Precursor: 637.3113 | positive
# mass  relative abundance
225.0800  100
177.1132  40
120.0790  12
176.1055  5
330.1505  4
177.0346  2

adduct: [2M+Na]+
neutral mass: 307.1606
formula: C17H25NO2S
fragments: 330.1505 C17H25NNaO2S+; 225.0800 C9H16NNaO2S+; 176.1055 C9H15NNaO+; 120.0790 C6H11NNa+
rdbe: 6
smiles: Cc1ccccc1CS(=O)C(C)C(=O)NC1CCCCC1
name: N-cyclohexyl-2-[(2-methylphenyl)methanesulfinyl]propanamide
instrument: Bruker timsTOF Pro 2
collision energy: 60 eV
ccs: 261.5
